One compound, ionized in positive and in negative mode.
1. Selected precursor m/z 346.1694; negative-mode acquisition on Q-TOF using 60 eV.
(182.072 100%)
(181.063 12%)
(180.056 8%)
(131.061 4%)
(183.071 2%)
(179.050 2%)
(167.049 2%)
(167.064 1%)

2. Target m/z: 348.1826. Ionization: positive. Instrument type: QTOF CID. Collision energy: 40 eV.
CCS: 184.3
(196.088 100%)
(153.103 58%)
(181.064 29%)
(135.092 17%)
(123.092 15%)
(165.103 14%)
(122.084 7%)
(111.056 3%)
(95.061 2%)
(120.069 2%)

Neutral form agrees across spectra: 347.1767 from 346.1694 as [M-H]-, 347.1753 from 348.1826 as [M+H]+.
FORMULA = C20H21N5O
FRAGMENTS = from the [M-H]- precursor, 182.072 C11H8N3-, 180.056 C11H6N3-, 131.061 C8H7N2-
SMILES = Cc1ccc2ncc(C#N)c(NCC3CCOC3c3nccn3C)c2c1
